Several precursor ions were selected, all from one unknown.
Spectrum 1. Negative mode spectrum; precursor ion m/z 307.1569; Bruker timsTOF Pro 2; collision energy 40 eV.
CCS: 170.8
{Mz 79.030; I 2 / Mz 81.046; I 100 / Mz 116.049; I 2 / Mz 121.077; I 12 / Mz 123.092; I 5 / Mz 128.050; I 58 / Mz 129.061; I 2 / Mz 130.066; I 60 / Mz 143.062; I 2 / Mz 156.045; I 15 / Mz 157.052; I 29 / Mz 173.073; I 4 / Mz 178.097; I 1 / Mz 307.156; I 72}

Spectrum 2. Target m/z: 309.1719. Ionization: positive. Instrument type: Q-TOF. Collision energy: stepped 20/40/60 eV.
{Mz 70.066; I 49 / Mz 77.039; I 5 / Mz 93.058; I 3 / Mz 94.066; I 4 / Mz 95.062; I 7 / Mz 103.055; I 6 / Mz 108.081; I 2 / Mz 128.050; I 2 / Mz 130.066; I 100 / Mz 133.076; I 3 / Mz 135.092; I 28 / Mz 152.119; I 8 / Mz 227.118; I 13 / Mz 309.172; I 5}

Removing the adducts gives 308.1642 from 307.1569 as [M-H]-, 308.1646 from 309.1719 as [M+H]+.
Formula: C18H20N4O
Fragments: from the [M-H]- precursor, 156.045 C10H6NO-, 130.066 C9H8N-, 128.050 C9H6N-, 121.077 C7H9N2-, 81.046 C4H5N2-
Smiles: Cn1cc(C2CCCN2C(=O)Cc2c[nH]c3ccccc23)cn1
